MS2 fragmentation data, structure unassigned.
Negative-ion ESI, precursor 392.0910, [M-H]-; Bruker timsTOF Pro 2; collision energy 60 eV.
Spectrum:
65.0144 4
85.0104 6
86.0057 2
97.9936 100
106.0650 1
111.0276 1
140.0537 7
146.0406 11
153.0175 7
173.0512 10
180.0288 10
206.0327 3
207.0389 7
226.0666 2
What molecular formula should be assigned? C18H20FN3O2S2. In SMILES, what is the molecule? O=C(Nc1ncc(Cc2ccc(F)cc2)s1)N1CCC2CCC(C1)S2=O. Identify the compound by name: N-{5-[(4-fluorophenyl)methyl]-1,3-thiazol-2-yl}-9-oxo-9lambda4-thia-3-azabicyclo[4.2.1]nonane-3-carboxamide.
